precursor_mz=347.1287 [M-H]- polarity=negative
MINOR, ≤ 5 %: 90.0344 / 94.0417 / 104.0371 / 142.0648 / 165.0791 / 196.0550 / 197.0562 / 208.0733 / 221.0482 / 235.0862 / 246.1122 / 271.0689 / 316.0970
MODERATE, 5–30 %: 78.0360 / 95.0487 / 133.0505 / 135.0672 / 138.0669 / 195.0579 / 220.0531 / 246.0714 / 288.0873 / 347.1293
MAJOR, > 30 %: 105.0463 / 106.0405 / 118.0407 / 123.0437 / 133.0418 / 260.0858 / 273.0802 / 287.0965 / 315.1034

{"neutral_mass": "348.1353", "formula": "C17H21ClN4O2", "groups": "amide, methoxy, benzene ring, pyrrolidine, aryl chloride", "smiles": "COC1CN(C(=O)c2ccc(C(C)C)c(Cl)c2)CC1c1c[nH]nn1", "instrument": "Bruker timsTOF Pro 2", "collision_energy": "40 eV", "ccs": "193.3"}
